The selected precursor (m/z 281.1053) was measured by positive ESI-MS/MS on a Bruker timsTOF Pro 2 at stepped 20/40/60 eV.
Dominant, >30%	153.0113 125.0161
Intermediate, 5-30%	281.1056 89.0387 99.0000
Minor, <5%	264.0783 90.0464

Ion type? [M+H]+. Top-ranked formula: C14H17ClN2O2. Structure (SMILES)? Cc1ccc(C(=O)N2CC(C)C(C(N)=O)C2)c(Cl)c1. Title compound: (3S,4S)-1-(2-chloro-4-methylbenzoyl)-4-methylpyrrolidine-3-carboxamide.
